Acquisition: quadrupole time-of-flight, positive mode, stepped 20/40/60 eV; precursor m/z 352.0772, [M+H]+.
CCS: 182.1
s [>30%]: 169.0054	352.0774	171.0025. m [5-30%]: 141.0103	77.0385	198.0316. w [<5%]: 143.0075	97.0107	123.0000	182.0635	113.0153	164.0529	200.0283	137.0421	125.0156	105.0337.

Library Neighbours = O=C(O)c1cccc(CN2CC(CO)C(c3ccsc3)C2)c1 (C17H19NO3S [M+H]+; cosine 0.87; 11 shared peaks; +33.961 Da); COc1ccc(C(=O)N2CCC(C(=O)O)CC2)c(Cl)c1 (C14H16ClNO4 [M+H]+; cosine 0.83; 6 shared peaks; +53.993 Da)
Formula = C17H18ClNO3S
Smiles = O=C(O)c1ccc(Cl)c(CN2CC(CO)C(c3ccsc3)C2)c1
Name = 4-chloro-3-{[(3S,4R)-3-(hydroxymethyl)-4-(thiophen-3-yl)pyrrolidin-1-yl]methyl}benzoic acid
